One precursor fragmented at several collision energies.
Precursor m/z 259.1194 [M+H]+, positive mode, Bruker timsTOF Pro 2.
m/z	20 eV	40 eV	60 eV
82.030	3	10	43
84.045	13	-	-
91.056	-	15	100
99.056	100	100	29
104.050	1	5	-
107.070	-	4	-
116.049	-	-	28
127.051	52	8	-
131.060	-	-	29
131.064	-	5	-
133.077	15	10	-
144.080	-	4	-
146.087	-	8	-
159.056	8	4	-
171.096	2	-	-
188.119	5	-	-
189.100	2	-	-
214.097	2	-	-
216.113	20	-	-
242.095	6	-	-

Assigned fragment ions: 216.113 C12H14N3O+; 133.077 C8H9N2+; 131.060 C8H7N2+; 99.056 C4H7N2O+; 84.045 C4H6NO+; 82.030 C4H4NO+
Assigned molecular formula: C13H14N4O2
Annotation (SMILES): Cc1ccc(-c2noc(C3(NC(N)=O)CC3)n2)cc1
Library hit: {1-[3-(4-methylphenyl)-1,2,4-oxadiazol-5-yl]cyclopropyl}urea
